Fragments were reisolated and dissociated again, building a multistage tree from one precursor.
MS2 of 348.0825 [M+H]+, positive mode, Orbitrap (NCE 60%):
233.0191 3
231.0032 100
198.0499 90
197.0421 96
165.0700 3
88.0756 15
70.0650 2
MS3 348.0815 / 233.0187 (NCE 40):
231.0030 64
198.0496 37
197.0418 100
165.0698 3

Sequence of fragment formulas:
C18H19ClNO2S+, minus C5H9NO2 gives C13H10ClS+
Formula: C18H18ClNO2S
Smiles: O=C(Cc1cc(Cl)ccc1Sc1ccccc1)N1CCOCC1
